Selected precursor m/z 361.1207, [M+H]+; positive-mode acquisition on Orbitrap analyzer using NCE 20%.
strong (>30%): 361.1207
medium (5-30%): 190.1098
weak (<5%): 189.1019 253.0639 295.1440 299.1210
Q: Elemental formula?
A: C18H20N2O4S
Q: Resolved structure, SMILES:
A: COc1ccc(S(=O)(=O)Nc2cccc(N3CCCCC3=O)c2)cc1
